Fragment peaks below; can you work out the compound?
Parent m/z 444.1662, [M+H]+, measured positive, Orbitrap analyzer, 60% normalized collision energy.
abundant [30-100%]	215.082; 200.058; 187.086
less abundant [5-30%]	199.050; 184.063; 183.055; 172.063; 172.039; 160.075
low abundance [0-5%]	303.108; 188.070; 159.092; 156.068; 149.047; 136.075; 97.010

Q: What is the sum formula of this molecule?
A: C24H21N5O4
Q: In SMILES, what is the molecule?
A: COc1ccccc1-c1ccc(=O)n(CC(=O)Nc2ccccc2-c2ccc(=O)n(C)n2)n1
